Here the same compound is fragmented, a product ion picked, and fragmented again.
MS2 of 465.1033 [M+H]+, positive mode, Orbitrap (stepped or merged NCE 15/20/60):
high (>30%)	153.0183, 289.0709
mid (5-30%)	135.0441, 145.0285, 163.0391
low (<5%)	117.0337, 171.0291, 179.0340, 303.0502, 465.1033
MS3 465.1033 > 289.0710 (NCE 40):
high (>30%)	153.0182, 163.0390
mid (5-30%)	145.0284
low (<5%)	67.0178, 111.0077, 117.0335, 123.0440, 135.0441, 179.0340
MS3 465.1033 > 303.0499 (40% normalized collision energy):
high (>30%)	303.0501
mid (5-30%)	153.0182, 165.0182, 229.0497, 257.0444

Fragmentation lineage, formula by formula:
C21H21O12+ -(C6H8O6)-> C15H13O6+
C21H21O12+ -(C6H10O5)-> C15H11O7+
MolecularFormula: C21H20O12. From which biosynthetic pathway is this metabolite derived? Shikimates and Phenylpropanoids; Flavonoids; Flavanones. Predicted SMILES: O=C1CC(c2ccc(O)c(O)c2)Oc2cc(OC3OC(C(=O)O)C(O)C(O)C3O)cc(O)c21. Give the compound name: Eriodictyol 7-O-glucuronide. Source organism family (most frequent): Asteraceae.
